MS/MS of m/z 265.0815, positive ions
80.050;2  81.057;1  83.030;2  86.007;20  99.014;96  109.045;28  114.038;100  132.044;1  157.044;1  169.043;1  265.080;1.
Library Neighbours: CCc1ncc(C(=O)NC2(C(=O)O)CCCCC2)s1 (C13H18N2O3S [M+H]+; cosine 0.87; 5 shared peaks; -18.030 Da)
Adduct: [M+H]+
Neutral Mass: 264.0733
Formula: C13H13FN2OS
Fragments: 114.038 C5H8NS+; 109.045 C7H6F+
Groups: amide; benzene ring; thiazole; aryl fluoride
Smiles: CCc1ncc(C(=O)NCc2ccc(F)cc2)s1
Instrument: Bruker timsTOF Pro 2
Collision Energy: 40 eV
